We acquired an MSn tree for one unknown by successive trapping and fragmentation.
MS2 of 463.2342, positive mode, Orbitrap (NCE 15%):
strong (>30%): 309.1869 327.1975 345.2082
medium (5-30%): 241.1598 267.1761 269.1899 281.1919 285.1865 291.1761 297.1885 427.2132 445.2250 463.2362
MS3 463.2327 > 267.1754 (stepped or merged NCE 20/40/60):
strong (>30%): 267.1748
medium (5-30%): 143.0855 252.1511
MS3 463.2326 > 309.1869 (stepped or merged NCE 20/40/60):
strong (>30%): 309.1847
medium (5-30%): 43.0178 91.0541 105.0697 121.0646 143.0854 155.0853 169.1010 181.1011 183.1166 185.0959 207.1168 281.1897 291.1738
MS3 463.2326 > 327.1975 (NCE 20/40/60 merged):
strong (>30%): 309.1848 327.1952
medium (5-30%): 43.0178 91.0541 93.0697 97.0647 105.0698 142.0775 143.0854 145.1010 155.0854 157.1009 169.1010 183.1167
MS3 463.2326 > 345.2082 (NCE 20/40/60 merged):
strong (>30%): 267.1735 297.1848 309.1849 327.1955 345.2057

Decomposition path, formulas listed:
C25H35O8+ -(C6H12O7)-> C19H23O+
C25H35O8+ -(C4H10O6)-> C21H25O2+
C25H35O8+ -(C4H8O5)-> C21H27O3+
C25H35O8+ -(C4H6O4)-> C21H29O4+
1. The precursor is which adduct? [M+H]+
2. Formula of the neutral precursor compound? C25H34O8
3. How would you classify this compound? Steroids and steroid derivatives / Pregnane steroids
4. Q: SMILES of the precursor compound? C1CC(=O)C=C2CCC3C(C(O)CC4(C)C3CCC4(O)C(=O)COC(=O)CCC(=O)O)C12C
5. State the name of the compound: hydrocortisone hemisuccinate
